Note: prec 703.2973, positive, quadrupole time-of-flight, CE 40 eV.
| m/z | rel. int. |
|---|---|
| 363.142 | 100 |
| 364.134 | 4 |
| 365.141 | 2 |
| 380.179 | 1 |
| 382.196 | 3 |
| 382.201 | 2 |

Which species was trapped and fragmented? [2M+Na]+
Give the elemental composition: C18H20N4O3
